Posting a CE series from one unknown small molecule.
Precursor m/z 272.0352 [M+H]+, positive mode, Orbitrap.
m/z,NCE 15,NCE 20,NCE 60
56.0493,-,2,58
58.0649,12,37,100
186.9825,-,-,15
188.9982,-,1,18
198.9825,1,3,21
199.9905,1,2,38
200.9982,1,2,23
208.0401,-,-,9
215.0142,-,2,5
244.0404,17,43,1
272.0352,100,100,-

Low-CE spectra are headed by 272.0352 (C11H12Cl2N3O+); high-CE spectra are headed by 58.0649 (C3H8N+).
Formula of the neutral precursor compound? C11H11Cl2N3O
State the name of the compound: (Rac)-WAY-161503
In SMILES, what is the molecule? c12cc(Cl)c(Cl)cc1NC(=O)C1CNCCN21
